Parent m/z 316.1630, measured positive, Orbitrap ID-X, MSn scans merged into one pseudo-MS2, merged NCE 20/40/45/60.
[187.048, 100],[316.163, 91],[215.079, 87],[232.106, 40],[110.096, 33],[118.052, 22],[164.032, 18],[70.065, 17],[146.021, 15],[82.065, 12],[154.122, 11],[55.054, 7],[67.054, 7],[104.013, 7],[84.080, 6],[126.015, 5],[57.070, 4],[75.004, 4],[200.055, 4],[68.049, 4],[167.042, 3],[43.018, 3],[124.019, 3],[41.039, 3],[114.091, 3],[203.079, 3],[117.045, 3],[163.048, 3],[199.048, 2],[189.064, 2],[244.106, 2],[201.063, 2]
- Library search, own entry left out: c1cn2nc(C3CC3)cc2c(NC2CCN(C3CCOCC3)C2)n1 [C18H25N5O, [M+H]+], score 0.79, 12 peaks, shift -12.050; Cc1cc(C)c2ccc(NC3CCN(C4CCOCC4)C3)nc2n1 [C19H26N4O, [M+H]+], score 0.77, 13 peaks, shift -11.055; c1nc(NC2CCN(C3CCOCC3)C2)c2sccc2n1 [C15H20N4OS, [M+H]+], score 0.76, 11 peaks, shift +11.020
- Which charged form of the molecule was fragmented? [M+H]+
- Empirical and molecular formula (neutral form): C15H20F3N3O
- Elemental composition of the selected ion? C15H21F3N3O+
- Which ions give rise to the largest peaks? 232.106 C10H13F3N3+, 215.079 C10H10F3N2+, 187.048 C8H6F3N2+, 118.052 C7H6N2+, 110.096 C7H12N+
- Peaks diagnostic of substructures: 70.065 = pyrrolinium (proline/pyrrolidine immonium)
- Which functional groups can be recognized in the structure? tertiary amine; pyridine; pyrrolidine; trifluoromethyl
- Putative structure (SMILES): FC(F)(F)c1ccnc(NC2CCN(C3CCOCC3)C2)c1
